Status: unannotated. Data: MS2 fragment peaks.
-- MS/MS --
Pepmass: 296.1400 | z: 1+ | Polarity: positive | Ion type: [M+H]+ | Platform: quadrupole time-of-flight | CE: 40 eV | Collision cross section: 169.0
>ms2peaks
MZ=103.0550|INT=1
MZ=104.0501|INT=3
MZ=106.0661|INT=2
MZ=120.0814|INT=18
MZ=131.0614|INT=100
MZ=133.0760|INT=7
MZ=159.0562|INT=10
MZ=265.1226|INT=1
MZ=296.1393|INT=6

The [M+H]+ assignment implies a neutral mass of 296.1400 - 1.0073 = 295.1327 Da.
Elemental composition C17H17N3O2 (+2.2 ppm, RDBE 11), picked from 22 formulas within 10 ppm.
What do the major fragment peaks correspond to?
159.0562 C9H7N2O+, loss of C8H11NO
133.0760 C8H9N2+, loss of C9H9NO2
131.0614 C8H7N2+, loss of C9H11NO2
120.0814 C8H10N+, loss of C9H8N2O2
Everything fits O=C(Cc1c[nH]c2ncccc12)Nc1ccc(CCO)cc1, a C17H17N3O2 molecule.
